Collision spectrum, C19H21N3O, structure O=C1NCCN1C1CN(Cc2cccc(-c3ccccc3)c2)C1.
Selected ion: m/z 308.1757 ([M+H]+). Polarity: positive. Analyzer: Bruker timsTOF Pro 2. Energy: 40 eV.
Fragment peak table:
127.087=5 C6H11N2O+
152.062=8 C12H8+
165.070=7 C13H9+
166.077=4 C13H10+
167.086=100 C13H11+
